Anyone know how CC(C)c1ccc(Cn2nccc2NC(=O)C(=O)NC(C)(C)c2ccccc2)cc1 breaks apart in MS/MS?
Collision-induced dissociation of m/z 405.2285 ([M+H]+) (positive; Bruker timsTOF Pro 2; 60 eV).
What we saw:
abundant, above 30% of base peak: [133.1018 [C10H13+],105.0705 [C8H9+]]
less abundant, 5-30%: [131.0861 [C10H11+],118.0781 [C9H10+],117.0704 [C9H9+],115.0552 [C9H7+],103.0547 [C8H7+],93.0703 [C7H9+],91.0546 [C7H7+],79.0541 [C6H7+]]
low abundance, below 5%: [77.0388 [C6H5+]]
